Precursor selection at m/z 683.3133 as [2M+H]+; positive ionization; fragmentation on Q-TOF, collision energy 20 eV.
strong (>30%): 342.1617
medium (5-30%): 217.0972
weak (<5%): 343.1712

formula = C19H20FN3O2
rdbe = 11
smiles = CN(C(=O)C1CCCCN1C(=O)c1cccnc1)c1ccc(F)cc1
